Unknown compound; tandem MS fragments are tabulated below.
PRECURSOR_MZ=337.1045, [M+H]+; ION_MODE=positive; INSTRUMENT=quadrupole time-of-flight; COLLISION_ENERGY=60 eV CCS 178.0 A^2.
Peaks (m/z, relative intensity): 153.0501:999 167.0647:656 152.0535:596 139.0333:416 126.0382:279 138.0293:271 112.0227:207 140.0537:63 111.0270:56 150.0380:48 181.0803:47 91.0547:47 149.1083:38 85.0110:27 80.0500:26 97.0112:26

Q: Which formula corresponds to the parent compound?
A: C16H20N2O2S2
Q: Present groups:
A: sulfonamide, benzene ring, thiazole
Q: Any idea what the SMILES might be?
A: Cc1ccc(S(=O)(=O)N(C)C2CCCc3nc(C)sc32)cc1
